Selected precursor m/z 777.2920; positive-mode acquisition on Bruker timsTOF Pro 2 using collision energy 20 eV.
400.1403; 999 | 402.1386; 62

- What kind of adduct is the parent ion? [2M+Na]+
- Neutral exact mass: 377.1506
- What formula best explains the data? C19H24ClN3O3
- Precursor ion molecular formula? C38H48Cl2N6NaO6+
